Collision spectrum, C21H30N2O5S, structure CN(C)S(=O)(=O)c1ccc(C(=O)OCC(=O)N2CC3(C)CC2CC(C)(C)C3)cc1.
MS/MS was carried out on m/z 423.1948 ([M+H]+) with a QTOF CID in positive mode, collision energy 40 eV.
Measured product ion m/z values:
92.017 3 C2H6NOS+
148.076 57 C9H10NO+
154.160 2 C10H20N+
166.160 2 C11H20N+
212.038 100 C9H10NO3S+
214.036 6
Ion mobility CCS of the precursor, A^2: 209.8
